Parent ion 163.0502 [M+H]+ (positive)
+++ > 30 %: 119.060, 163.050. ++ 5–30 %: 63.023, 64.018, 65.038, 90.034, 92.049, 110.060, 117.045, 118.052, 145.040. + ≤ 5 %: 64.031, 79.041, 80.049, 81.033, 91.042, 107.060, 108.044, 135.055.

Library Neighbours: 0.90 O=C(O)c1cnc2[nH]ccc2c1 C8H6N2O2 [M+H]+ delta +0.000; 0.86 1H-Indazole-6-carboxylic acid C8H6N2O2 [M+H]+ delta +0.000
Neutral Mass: 162.0429
Candidate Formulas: C8H6N2O2 (0.0 ppm)
Formula: C8H6N2O2
Precursor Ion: C8H7N2O2+
Rdbe: 7
Smiles: c1cnc2[nH]cc(C(=O)O)c2c1
Instrument: Orbitrap ID-X, MSn scans merged into one pseudo-MS2
Collision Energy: merged NCE 20/40/45/60
